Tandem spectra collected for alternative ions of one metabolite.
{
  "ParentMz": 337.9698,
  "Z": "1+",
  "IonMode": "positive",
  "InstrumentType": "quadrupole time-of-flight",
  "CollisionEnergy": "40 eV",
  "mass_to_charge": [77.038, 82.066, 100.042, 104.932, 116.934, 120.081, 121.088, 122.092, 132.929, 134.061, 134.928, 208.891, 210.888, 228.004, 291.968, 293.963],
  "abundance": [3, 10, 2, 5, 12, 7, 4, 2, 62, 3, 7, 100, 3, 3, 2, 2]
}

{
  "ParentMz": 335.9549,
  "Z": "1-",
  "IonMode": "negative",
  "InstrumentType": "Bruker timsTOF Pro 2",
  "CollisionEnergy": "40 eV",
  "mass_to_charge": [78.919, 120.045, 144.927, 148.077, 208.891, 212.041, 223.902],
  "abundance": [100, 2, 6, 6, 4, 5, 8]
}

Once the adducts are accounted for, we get 336.9625 from 337.9698 as [M+H]+, 336.9622 from 335.9549 as [M-H]-.
formula: C10H12BrNO5S
fragments: from the [M+H]+ precursor, 208.891 C4H2BrO3S+; 116.934 C3H2Br+; 82.066 C5H8N+; 77.038 C6H5+
smiles: O=C(O)C1CCN(S(=O)(=O)c2ccc(Br)o2)CC1
